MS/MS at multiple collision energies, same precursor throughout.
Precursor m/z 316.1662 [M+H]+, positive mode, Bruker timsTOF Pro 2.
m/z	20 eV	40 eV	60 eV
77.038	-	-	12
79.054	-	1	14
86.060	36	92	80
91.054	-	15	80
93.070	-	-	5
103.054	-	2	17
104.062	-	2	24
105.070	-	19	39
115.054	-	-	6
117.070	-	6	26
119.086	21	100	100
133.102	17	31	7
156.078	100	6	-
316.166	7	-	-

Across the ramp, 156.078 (C6H10N3O2+) is the base peak at the low end and 119.086 (C9H11+) at the high end.
Fragments	156.078 C6H10N3O2+, 133.102 C10H13+, 119.086 C9H11+, 117.070 C9H9+, 105.070 C8H9+, 104.062 C8H8+, 103.054 C8H7+, 91.054 C7H7+
Formula	C17H21N3O3
Smiles	CCc1ccc(CCC(=O)N2CCOCC2c2ncon2)cc1
